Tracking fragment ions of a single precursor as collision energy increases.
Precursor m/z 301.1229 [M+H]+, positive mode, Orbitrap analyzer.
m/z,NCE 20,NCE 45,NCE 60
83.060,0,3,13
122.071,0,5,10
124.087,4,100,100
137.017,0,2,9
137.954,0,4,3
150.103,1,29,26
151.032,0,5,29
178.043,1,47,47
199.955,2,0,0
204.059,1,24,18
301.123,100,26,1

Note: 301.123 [C14H17N6S+] is the top peak at low CE, replaced by 124.087 [C6H10N3+] once the energy is high.
Question: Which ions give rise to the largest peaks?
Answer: 204.059 C10H10N3S+; 178.043 C8H8N3S+; 150.103 C8H12N3+; 124.087 C6H10N3+; 122.071 C6H8N3+; 83.060 C4H7N2+
Question: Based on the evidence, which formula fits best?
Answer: C14H16N6S
Question: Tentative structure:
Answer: Cn1ccnc1N1CCN(c2nc3cnccc3s2)CC1
